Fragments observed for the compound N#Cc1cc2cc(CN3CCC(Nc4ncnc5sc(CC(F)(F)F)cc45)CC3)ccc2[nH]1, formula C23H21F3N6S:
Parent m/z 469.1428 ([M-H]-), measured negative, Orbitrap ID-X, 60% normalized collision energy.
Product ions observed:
High, 30-100%	295.0828 [C13H13F2N4S-] 315.0892 [C13H14F3N4S-]
Mid, 5-30%	212.0099 [C8H4F2N3S-] 232.0159 [C8H5F3N3S-] 275.0769 [C13H12FN4S-]
Low, 0-5%	154.0538 192.0038 [C8H3FN3S-] 321.0609 327.0598 328.0655 409.1235 [C23H17N6S-]
